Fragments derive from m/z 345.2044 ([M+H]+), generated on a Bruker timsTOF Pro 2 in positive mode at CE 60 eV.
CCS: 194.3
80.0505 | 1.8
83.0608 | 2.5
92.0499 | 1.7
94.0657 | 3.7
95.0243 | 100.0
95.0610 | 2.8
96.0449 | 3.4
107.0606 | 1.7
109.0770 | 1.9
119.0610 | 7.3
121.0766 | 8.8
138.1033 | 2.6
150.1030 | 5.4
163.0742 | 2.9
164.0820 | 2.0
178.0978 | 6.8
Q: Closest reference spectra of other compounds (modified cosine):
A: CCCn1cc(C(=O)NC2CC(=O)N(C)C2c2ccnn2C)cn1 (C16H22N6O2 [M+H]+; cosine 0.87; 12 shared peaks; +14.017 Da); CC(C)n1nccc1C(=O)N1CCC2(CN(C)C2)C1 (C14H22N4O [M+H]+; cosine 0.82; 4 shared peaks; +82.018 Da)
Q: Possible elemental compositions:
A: C17H24N6O2 (+3.0 ppm), C12H30FN4O4P (-5.1 ppm), C16H28N2O6 (+6.9 ppm); 37 CHNOPSFCl formulas within 10 ppm
Q: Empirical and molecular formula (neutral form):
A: C17H24N6O2
Q: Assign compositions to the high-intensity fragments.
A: 178.0978 C9H12N3O+; 150.1030 C8H12N3+; 121.0766 C7H9N2+; 119.0610 C7H7N2+; 95.0243 C4H3N2O+
Q: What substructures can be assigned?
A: amide; lactam; pyrazole
Q: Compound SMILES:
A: CN1C(=O)CC(NC(=O)c2cnn(C(C)(C)C)c2)C1c1ccnn1C
